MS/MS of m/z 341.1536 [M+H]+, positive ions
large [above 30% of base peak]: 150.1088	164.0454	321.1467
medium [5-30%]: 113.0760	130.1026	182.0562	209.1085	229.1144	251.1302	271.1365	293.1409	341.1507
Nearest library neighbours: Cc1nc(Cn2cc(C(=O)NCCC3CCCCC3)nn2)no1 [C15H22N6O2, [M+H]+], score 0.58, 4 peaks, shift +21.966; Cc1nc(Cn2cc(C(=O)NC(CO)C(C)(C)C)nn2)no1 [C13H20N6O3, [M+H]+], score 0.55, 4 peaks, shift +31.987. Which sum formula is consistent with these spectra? C14H18F2N6O2. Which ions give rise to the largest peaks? 321.1467 C14H18FN6O2+, 150.1088 C7H14F2N+, 130.1026 C7H13FN+. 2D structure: Cc1nc(Cn2cc(C(=O)NCC3CCC(F)(F)CC3)nn2)no1. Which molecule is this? N-[(4,4-difluorocyclohexyl)methyl]-1-[(5-methyl-1,2,4-oxadiazol-3-yl)methyl]-1H-1,2,3-triazole-4-carboxamide. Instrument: Orbitrap ID-X. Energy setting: 15% (normalized).
